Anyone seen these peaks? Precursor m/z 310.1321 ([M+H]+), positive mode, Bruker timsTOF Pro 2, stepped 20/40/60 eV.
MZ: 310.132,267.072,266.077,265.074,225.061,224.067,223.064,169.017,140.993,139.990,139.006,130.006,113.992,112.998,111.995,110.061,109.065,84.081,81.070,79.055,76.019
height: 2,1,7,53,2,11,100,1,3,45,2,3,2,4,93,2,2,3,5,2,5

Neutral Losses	C2H7N (dimethylamine or ethylamine) to 265.074
Formula	C15H20ClN3O2
Smiles	C1CCCC(CC(=O)NCC)N1C(=O)c1ncccc1Cl
